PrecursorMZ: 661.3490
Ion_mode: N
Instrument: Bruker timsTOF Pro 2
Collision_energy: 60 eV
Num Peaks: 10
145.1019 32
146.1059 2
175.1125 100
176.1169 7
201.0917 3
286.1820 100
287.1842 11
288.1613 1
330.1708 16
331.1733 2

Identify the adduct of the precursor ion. [2M-H]-. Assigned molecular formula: C19H25NO4. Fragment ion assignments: 330.1708 C19H24NO4-, 286.1820 C18H24NO2-, 175.1125 C12H15O-, 145.1019 C11H13-. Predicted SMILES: Cc1ccccc1C1(C(=O)N2CCCC2CC(=O)O)CCOCC1.
